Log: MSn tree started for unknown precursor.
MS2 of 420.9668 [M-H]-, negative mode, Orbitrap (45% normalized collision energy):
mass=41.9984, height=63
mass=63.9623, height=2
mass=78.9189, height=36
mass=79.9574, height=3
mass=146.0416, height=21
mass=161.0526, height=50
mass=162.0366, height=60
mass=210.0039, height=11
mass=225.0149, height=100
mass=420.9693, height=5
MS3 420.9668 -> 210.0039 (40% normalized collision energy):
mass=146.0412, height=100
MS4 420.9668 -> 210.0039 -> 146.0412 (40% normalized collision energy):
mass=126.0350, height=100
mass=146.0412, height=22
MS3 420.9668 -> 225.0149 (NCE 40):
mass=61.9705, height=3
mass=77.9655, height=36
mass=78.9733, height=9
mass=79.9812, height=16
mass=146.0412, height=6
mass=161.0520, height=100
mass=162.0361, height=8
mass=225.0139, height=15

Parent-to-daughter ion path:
C17H11BrFN2O3S- -(C8H6BrNO)-> C9H5FNO2S- -(O2S)-> C9H5FN-
C17H11BrFN2O3S- -(C8H5BrO)-> C9H6FN2O2S-
Q: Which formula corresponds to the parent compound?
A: C17H12BrFN2O3S
Q: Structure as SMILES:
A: O=C(Cc1ccc(Br)cc1)NS(=O)(=O)c1ccc(F)c2ncccc12
